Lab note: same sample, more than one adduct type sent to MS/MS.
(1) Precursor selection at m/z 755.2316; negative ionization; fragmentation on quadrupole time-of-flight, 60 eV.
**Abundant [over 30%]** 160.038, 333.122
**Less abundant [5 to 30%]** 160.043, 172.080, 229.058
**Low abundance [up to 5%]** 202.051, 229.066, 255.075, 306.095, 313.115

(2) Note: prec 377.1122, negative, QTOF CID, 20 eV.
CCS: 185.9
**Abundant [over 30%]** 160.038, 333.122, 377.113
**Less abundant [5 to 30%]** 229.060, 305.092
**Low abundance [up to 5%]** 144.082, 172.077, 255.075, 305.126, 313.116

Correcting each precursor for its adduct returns 378.1194 from 755.2316 as [2M-H]-; 378.1195 from 377.1122 as [M-H]-.
Proposed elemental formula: C19H17F3N2O3. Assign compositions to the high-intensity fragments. from the [2M-H]- precursor, 333.122 C18H16F3N2O-, 202.051 C11H8NO3-, 160.038 C7H5F3N-. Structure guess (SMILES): C1CC(C(=O)O)N(C(=O)c2ccc(C(F)(F)F)nc2C)C1c1ccccc1.
